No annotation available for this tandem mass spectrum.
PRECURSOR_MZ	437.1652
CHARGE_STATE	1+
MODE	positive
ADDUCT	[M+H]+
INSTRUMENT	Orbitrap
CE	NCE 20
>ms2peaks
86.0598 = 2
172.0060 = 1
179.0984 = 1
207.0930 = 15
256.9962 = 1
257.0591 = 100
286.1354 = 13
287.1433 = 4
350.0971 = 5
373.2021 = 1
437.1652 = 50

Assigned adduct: [M+H]+. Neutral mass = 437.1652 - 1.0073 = 436.1579 Da.
Mass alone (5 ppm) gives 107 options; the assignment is C20H25FN4O4S, error -0.3 ppm, RDBE 10.
Consistent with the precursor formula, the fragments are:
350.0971 C16H17FN3O3S+, loss of morpholine (C4H9NO)
286.1354 C16H17FN3O+, loss of C4H9NO3S
257.0591 C10H13N2O4S+, loss of C10H13FN2
207.0930 C11H12FN2O+, loss of C9H14N2O3S
Possible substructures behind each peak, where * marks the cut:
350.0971 *S(=O)(=O)c1cc(C(=O)N2CCN(c3ccc(F)cc3)CC2)n(C)c1
286.1354 *c1cc(C(=O)N2CCN(c3ccc(F)cc3)CC2)n(C)c1
257.0591 *C(=O)c1cc(S(=O)(=O)N2CCOCC2)cn1C
207.0930 *C(=O)N1CCN(c2ccc(F)cc2)CC1
Compound: 4-({5-[4-(4-FLUOROPHENYL)PIPERAZINE-1-CARBONYL]-1-METHYL-1H-PYRROL-3-YL}SULFONYL)MORPHOLINE. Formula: C20H25FN4O4S. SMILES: Cn1cc(S(=O)(=O)N2CCOCC2)cc1C(=O)N1CCN(c2ccc(F)cc2)CC1.
